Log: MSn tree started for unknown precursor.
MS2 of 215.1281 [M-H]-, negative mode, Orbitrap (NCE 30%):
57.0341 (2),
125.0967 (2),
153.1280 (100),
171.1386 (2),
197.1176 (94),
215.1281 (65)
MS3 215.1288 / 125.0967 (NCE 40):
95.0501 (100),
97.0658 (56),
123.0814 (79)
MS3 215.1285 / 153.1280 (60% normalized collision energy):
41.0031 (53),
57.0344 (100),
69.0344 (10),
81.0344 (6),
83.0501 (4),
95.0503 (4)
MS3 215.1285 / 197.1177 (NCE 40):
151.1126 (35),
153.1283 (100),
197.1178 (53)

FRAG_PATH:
C11H19O4-, minus C3H6O3 gives C8H13O-
C11H19O4-, minus CH2O3 gives C10H17O-
C11H19O4-, minus H2O gives C11H17O3-
Q: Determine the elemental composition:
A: C11H20O4
Q: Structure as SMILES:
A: O=C(O)CCCCCCCCCC(=O)O
Q: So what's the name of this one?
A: Undecanedioic acid
